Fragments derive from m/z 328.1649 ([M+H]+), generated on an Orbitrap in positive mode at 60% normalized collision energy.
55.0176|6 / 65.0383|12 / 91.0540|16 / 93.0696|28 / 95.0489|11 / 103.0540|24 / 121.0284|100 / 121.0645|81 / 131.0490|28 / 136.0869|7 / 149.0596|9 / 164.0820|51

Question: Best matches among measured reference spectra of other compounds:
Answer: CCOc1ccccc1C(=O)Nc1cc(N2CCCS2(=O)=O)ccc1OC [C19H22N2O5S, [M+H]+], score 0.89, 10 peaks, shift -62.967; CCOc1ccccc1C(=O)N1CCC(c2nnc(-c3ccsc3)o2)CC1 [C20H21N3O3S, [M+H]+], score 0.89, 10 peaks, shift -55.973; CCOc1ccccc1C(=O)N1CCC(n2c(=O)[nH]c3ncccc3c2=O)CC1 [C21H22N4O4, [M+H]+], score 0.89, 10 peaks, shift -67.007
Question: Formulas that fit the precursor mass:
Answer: C10H25N5O5S (-0.1 ppm), C18H21N3O3 (-2.0 ppm), C11H18FN9O2 (+2.7 ppm), C11H26FN5OS2 (+4.1 ppm); 18 CHNOPSFCl formulas within 5 ppm
Question: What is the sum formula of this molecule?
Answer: C18H21N3O3
Question: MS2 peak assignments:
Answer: 164.0820 C8H10N3O+, 131.0490 C9H7O+, 121.0645 C8H9O+, 121.0284 C7H5O2+, 93.0696 C7H9+
Question: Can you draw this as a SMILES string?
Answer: CCOc1ccccc1C(=O)N1CCN(C)c2nc(OC)ccc21
